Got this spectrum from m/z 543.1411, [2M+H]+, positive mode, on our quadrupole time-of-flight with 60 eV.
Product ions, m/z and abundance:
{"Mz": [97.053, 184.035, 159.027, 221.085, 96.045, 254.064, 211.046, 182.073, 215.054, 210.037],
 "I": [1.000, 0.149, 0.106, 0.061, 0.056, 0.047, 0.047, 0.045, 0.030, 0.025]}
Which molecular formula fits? C15H13NO2S
Best-matching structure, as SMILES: Cc1cnc(CS(=O)c2ccc3ccccc3c2)o1
Name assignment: 5-methyl-2-[(naphthalene-2-sulfinyl)methyl]-1,3-oxazole
